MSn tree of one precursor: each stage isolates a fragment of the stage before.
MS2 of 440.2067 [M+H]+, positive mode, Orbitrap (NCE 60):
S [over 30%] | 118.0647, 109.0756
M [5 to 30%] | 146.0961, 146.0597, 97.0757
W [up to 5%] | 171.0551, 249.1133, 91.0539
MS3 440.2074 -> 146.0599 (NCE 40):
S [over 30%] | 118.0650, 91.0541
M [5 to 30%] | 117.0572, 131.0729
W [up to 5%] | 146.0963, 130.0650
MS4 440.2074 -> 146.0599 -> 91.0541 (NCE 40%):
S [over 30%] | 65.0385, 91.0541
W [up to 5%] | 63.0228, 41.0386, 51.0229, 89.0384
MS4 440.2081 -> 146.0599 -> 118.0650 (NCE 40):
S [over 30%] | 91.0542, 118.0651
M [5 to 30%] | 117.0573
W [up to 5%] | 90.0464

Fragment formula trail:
C26H26N5O2+ -(C17H18N4O)-> C9H8NO+ -(C2HNO)-> C7H7+
C26H26N5O2+ -(C17H18N4O)-> C9H8NO+ -(CO)-> C8H8N+
{"formula": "C26H25N5O2", "smiles": "Cc1cc(C)n(-c2nc(-c3ccccc3)cc(=O)n2CC(=O)N2CCCc3ccccc32)n1"}
